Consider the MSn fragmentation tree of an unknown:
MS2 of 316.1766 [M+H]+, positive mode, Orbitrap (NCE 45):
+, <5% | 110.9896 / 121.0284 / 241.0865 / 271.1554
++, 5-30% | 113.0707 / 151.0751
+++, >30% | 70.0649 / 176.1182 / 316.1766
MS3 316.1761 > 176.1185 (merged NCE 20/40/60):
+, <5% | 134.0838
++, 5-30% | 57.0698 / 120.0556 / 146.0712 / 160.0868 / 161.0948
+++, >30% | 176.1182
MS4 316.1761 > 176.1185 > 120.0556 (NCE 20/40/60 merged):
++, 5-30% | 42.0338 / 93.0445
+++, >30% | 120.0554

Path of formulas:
C16H22N5O2+ -(C6H8N2O2)-> C10H14N3+ -(C4H8)-> C6H6N3+
formula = C16H21N5O2
smiles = CC(C)(C)c1cn2nc(C(=O)N3CCCC3C(N)=O)ccc2n1
